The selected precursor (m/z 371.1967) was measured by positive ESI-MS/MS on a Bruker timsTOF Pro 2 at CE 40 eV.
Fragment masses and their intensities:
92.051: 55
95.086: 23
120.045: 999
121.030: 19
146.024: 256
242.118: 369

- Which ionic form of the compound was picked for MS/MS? [M+H]+
- Neutral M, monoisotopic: 370.1893
- Formulas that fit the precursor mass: C21H26N2O4 (+0.4 ppm), C22H22N6 (-3.2 ppm), C24H28ClF (+8.3 ppm); 61 CHNOPSFCl formulas within 10 ppm
- Formula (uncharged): C21H26N2O4
- Product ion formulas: 242.118 C15H16NO2+; 146.024 C8H4NO2+; 120.045 C7H6NO+; 92.051 C6H6N+
- What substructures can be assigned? carboxylic acid, amide, benzene ring, piperidine
- Best-matching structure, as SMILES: c1(NC(=O)CC2=CCCCC2)ccc(C(=O)N2CCC(C(=O)O)CC2)cc1
- Chemical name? 1-{4-[2-(cyclohex-1-en-1-yl)acetamido]benzoyl}piperidine-4-carboxylic acid
